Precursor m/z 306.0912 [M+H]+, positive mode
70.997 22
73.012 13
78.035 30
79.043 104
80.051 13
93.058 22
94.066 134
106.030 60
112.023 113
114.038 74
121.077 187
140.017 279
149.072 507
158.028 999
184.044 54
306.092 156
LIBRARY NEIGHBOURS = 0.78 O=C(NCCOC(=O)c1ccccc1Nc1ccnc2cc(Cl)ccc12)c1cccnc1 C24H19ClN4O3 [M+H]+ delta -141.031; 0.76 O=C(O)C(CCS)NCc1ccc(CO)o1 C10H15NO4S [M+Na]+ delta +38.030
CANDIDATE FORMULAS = C14H12F5NO (+0.1 ppm), C14H15N3O3S (+1.7 ppm), C12H20NO4PS (-3.7 ppm), C15H8FN7 (+4.6 ppm); 52 CHNOPSFCl formulas within 10 ppm
FORMULA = C14H15N3O3S
FRAGMENTS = 158.028 C6H8NO2S+; 149.072 C8H9N2O+; 140.017 C6H6NOS+; 121.077 C7H9N2+; 112.023 C5H6NS+
GROUPS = ester; amide; pyridine; thiazole
SMILES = Cc1nc(C)c(C(=O)OCCNC(=O)c2ccncc2)s1
INSTRUMENT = Bruker timsTOF Pro 2
COLLISION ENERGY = stepped 20/40/60 eV
CCS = 178.7
